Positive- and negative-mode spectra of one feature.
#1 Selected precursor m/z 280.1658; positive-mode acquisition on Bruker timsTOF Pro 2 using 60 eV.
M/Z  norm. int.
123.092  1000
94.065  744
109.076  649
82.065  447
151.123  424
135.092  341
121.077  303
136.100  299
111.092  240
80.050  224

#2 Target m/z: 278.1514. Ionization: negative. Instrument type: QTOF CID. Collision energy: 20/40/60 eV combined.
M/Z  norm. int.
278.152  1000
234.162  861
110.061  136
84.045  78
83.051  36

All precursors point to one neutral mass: 279.1585 from 280.1658 as [M+H]+, 279.1587 from 278.1514 as [M-H]-.
Formula: C14H21N3O3
Fragments: from the [M-H]- precursor, 234.162 C13H20N3O-; 110.061 C6H8NO-; 84.045 C4H6NO-; 83.051 C5H7O-
Smiles: n1c(C)c(CC(C)NC(=O)C2CC2C(=O)O)c(C)n1C
